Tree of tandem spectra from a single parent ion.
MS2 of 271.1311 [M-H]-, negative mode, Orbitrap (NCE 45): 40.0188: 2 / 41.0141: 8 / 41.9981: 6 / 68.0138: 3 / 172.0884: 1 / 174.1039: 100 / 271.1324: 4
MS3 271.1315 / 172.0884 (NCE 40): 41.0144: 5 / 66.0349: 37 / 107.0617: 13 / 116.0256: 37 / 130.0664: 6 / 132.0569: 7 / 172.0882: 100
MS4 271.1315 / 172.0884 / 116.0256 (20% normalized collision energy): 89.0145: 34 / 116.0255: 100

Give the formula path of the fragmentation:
C13H15N6O-, minus C3H5N3O gives C10H10N3-, minus C4H8 gives C6H2N3-
{"formula": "C13H16N6O", "smiles": "O=c1[nH]nc(CNc2nc(C3CC3)nc3c2CCC3)[nH]1"}
